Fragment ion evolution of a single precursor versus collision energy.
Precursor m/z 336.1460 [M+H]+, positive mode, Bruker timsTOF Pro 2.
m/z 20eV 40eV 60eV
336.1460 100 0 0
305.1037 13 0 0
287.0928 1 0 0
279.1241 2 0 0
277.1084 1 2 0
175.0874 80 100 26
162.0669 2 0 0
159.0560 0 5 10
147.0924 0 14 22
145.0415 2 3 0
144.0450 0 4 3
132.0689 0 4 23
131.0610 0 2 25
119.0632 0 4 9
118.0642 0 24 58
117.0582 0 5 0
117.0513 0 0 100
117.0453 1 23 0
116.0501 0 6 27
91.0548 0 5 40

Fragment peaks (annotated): 305.1037 C17H13N4O2+, 175.0874 C10H11N2O+, 159.0560 C9H7N2O+, 147.0924 C9H11N2+, 132.0689 C8H8N2+, 131.0610 C8H7N2+, 118.0642 C8H8N+, 117.0453 C7H5N2+
Molecular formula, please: C18H17N5O2
SMILES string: c1cc(C(=O)NC2CC(=O)N(C)C2c2cccnc2)nc(C)c1C#N
